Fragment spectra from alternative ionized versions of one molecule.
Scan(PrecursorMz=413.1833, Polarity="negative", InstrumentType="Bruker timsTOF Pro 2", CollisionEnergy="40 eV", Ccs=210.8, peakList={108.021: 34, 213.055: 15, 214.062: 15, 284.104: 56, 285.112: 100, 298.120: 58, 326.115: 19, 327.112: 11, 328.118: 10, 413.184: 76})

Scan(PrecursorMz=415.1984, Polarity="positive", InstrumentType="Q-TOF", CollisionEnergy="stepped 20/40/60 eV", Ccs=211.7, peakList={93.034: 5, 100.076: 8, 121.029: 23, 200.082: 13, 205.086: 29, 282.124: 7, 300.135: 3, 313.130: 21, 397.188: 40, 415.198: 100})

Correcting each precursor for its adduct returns 414.1906 from 413.1833 as [M-H]-, 414.1911 from 415.1984 as [M+H]+.
FORMULA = C21H26N4O5
FRAGMENTS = from the [M+H]+ precursor, 397.188 C21H25N4O4+; 313.130 C16H17N4O3+; 205.086 C12H13O3+; 200.082 C11H10N3O+; 121.029 C7H5O2+
SMILES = c1(C(=O)Nc2ccn(CC(=O)N3CCOCC3)n2)cccc(OCC2CCCO2)c1
